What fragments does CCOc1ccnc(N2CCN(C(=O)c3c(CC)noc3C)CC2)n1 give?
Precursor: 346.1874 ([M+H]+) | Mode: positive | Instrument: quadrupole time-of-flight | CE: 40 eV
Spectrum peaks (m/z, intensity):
Strong [>30%]	68.013 [C3H2NO+]	96.045 [C5H6NO+]	138.055 [C7H8NO2+]
Weak [<5%]	82.029 [C4H4NO+]	153.067 [C7H9N2O2+]	166.098 [C8H12N3O+]	181.103	209.141 [C10H17N4O+]
